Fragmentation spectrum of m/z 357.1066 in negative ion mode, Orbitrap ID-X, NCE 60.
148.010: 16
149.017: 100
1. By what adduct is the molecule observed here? [M-H]-
2. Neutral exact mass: 358.1140
3. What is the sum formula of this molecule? C22H18N2OS
4. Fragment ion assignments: 149.017 C7H5N2S-, 148.010 C7H4N2S-
5. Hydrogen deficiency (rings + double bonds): 15
6. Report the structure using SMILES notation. c1(C(CC(=O)Nc2nc3ccccc3s2)c2ccccc2)ccccc1
7. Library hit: IGS-1.76
